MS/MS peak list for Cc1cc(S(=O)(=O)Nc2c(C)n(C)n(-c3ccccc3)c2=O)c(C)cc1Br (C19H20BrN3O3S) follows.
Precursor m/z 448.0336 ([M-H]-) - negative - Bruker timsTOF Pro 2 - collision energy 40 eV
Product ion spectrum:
moderate:
78.9198 [Br-]
intense:
246.9434 [C8H8BrO2S-],182.9815 [C8H8Br-]
Collision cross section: 196.4
